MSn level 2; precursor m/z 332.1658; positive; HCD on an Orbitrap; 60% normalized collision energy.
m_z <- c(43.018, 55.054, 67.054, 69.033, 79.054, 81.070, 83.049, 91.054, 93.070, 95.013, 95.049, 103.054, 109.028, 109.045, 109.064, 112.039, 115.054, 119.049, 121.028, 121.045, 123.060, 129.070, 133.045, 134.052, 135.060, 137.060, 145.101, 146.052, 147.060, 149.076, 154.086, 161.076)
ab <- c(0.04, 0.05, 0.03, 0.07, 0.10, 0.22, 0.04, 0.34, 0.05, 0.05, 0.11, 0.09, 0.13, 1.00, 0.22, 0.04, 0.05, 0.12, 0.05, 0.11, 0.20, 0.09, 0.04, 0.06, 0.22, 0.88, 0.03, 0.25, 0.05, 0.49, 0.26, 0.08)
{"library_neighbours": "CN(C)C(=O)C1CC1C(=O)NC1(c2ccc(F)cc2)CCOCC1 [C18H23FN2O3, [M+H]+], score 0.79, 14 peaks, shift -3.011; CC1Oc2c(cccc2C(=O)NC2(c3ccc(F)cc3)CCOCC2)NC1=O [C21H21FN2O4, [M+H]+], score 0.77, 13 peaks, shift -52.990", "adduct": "[M+H]+", "formula": "C19H22FNO3", "fragments": "149.076 C10H10F+; 137.060 C8H9O2+; 109.045 C7H6F+", "diagnostic_ions": "109.045 = fluorobenzyl", "smiles": "c1coc(C(=O)NC2(c3cccc(F)c3)CCOCC2)c1C(C)C"}
